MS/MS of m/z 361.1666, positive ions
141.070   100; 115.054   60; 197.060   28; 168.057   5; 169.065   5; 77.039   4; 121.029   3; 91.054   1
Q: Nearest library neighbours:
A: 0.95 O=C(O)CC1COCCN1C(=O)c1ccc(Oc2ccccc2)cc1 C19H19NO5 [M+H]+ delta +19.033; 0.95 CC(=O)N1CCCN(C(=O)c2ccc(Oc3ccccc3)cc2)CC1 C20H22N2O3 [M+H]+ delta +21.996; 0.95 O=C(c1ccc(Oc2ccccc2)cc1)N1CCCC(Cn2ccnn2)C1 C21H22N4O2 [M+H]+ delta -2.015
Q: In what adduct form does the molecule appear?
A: [M+H]+
Q: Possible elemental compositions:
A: C21H20N4O2 (+1.9 ppm), C12H23F3N4O5 (-7.6 ppm), C9H26FN8O2PS (-7.7 ppm); 78 CHNOPSFCl formulas within 10 ppm
Q: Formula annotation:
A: C21H20N4O2
Q: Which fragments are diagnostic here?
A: 77.039 = phenyl
Q: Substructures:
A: amide; benzene ring; piperazine; pyrimidine
Q: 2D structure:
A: O=C(c1ccc(Oc2ccccc2)cc1)N1CCN(c2ncccn2)CC1
Q: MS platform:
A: Bruker timsTOF Pro 2
Q: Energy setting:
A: 60 eV
Q: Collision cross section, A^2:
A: 192.7
